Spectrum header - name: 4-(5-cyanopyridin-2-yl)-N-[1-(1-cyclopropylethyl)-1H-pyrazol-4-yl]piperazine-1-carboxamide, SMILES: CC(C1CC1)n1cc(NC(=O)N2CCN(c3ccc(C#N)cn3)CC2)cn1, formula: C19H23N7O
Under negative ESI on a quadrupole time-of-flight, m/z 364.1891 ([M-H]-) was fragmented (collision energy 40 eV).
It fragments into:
91.030 2 C5H3N2-
108.021 3 C4H2N3O-
118.041 48 C6H4N3-
131.049 16
132.056 7 C7H6N3-
144.056 3 C8H6N3-
158.071 3 C9H8N3-
187.099 100 C10H11N4-
